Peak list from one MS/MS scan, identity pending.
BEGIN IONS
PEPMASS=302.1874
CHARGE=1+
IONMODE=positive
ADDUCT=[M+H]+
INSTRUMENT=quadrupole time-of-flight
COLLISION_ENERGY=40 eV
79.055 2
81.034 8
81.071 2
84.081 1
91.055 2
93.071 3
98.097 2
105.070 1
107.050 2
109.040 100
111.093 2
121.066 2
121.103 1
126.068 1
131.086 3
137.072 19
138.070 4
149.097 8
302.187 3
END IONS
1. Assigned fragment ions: 137.072 C7H9N2O+; 109.040 C5H5N2O+; 81.034 C5H5O+
2. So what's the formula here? C17H23N3O2
3. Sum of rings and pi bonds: 8
4. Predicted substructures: amide; piperidine; furan; pyrazole
5. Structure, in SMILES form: C1CC(C)CC(c2ccco2)N1C(=O)c1cc(C)nn1CC
